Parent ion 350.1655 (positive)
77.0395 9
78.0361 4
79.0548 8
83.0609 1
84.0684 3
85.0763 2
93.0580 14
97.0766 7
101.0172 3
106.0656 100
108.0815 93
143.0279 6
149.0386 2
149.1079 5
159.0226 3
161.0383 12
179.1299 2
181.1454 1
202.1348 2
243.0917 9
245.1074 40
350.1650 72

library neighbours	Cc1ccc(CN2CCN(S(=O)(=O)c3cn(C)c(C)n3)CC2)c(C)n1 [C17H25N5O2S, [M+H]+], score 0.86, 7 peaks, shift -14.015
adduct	[M+H]+
formula	C16H23N5O2S
fragments	245.1074 C9H17N4O2S+; 108.0815 C7H10N+; 106.0656 C7H8N+; 93.0580 C6H7N+; 77.0395 C6H5+
groups	tertiary amine; sulfonamide; pyridine; piperazine; imidazole
smiles	Cc1ncccc1CN1CCN(S(=O)(=O)c2cn(C)c(C)n2)CC1
name	1-[(1,2-dimethyl-1H-imidazol-4-yl)sulfonyl]-4-[(2-methylpyridin-3-yl)methyl]piperazine
instrument	Bruker timsTOF Pro 2
collision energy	stepped 20/40/60 eV
ccs	181.3
